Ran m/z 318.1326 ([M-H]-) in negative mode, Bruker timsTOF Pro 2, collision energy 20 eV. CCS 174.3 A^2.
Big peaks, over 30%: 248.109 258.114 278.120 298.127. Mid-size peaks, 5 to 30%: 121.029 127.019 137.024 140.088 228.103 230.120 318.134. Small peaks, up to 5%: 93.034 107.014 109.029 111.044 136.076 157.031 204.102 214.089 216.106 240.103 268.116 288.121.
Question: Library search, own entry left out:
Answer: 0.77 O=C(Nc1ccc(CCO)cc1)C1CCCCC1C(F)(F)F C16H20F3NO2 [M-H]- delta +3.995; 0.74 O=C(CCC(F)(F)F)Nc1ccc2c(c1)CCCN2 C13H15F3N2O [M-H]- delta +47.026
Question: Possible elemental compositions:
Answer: C15H20F3NO3 (+1.1 ppm), C21H21NS (+1.3 ppm), C12H25Cl2F2N3 (+1.6 ppm), C18H22FNOS (-2.3 ppm), C17H21NO5 (-6.6 ppm); 37 CHNOPSFCl formulas within 10 ppm
Question: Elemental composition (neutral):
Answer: C15H20F3NO3
Question: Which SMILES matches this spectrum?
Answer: Cc1cc(CO)oc1C(=O)NC1CCCCC1CC(F)(F)F
Question: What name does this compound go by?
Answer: 5-(hydroxymethyl)-3-methyl-N-[(1S,2S)-2-(2,2,2-trifluoroethyl)cyclohexyl]furan-2-carboxamide
